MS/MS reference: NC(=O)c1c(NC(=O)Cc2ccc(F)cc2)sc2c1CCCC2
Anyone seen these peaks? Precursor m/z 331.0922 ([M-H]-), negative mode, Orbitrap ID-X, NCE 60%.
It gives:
tall, > 30 %: 152.0531 [C8H10NS-],161.0711
medium, 5–30 %: 41.9980 [CNO-],125.0423,133.0400,134.0605 [C8H8NO-],135.0244,150.0011 [C7H4NOS-],178.0323 [C9H8NOS-]
short, ≤ 5 %: 168.0479 [C8H10NOS-]
